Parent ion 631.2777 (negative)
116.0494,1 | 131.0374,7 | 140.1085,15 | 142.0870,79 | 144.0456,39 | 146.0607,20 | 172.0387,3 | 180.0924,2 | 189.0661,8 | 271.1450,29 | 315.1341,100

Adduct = [2M-H]-
Neutral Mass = 316.1423
Formula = C17H20N2O4
Fragments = 315.1341 C17H19N2O4-; 144.0456 C9H6NO-; 142.0870 C7H12NO2-
Smiles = O=C(O)CC1CCN(C(=O)CN2Cc3ccccc3C2=O)CC1
Instrument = Bruker timsTOF Pro 2
Collision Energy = 60 eV
Ccs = 240.4
